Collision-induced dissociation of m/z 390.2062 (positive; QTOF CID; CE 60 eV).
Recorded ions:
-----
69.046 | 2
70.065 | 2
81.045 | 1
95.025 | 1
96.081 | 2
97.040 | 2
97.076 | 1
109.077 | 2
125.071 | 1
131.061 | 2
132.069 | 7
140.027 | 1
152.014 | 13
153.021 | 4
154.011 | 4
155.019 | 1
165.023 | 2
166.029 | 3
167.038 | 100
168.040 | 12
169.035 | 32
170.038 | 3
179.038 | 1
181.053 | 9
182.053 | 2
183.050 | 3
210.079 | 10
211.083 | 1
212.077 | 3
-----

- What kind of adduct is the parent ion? [M+H]+
- Enter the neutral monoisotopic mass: 389.1982
- From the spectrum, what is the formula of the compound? C20H28ClN5O
- Ring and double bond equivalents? 9
- What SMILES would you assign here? CCn1nccc1C1OCCCC1CN1CCC(c2ncc(Cl)cn2)CC1
- What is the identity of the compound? rac-5-chloro-2-(1-{[(2R,3S)-2-(1-ethyl-1H-pyrazol-5-yl)oxan-3-yl]methyl}piperidin-4-yl)pyrimidine
